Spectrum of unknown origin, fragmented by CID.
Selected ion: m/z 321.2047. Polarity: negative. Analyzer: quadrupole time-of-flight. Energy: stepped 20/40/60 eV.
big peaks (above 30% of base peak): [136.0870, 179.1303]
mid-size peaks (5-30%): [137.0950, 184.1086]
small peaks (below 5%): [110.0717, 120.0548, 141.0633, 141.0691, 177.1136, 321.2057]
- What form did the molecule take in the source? [M-H]-
- Molecular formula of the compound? C15H26N6O2
- Notes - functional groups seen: amide; urea
- Putative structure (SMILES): C(C)(NC(=O)N1CCn2c(C(C)C)nnc2C1C)C(=O)N(C)C
